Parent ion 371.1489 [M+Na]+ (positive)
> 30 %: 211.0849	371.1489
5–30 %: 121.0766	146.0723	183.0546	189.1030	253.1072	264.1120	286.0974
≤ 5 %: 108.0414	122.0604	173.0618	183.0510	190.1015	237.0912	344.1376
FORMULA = C20H20N4O2
FRAGMENTS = 264.1120 C16H14N3O+, 253.1072 C14H13N4O+, 211.0849 C11H12N2NaO+, 189.1030 C11H13N2O+, 146.0723 C8H8N3+, 122.0604 C7H8NO+, 121.0766 C7H9N2+
SMILES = O=C(Nc1ccc(NCc2noc(Cc3ccccc3)n2)cc1)C1CC1
INSTRUMENT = Bruker timsTOF Pro 2
COLLISION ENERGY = stepped 20/40/60 eV
CCS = 179.0
